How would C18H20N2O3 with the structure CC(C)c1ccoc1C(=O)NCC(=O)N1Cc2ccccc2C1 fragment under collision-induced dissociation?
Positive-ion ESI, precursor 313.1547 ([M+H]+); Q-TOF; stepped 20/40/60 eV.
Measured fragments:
peak_mz,I(rel),assignment
77.0389,0.07,C6H5+
79.0545,0.07,C6H7+
81.0701,0.08,C6H9+
91.0545,0.15,C7H7+
93.0701,0.10,C7H9+
95.0492,0.02,C6H7O+
109.0287,0.13,C6H5O2+
109.0652,0.08,C7H9O+
118.0652,0.05,C8H8N+
119.0495,0.05,C8H7O+
120.0810,1.00,C8H10N+
132.0806,0.02,C9H10N+
137.0600,0.78,C8H9O2+
166.0865,0.21,C9H12NO2+
194.0815,0.20,C10H12NO3+
Collision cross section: 179.2
